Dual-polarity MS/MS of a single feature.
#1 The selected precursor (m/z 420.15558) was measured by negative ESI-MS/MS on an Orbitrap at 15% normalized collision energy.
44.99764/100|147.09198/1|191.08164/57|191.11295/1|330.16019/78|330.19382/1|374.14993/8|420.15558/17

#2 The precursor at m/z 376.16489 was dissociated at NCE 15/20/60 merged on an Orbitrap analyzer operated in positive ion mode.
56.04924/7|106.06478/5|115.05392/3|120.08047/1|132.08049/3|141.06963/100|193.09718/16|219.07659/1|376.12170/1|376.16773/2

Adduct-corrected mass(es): 375.1574 from 420.15558 as [M+HCOO]-, 375.1576 from 376.16489 as [M+H]+.
formula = C22H21N3O3
fragments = from the [M+HCOO]- precursor, 374.14993 C22H20N3O3-; 330.16019 C21H20N3O-; 44.99764 CHO2-
smiles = O=C(NCc1cccc2ccccc12)NCC1CN(c2ccccc2)C(=O)O1
